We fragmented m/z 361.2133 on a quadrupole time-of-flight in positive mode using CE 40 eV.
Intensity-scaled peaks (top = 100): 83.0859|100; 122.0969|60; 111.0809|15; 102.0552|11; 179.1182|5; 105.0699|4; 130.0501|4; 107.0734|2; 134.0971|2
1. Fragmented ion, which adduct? [M+H]+
2. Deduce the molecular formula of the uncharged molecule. C20H28N2O4
3. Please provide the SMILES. Cc1cccc(C)c1NC(=O)CNC(=O)C(C)OC(=O)C1CCCCC1
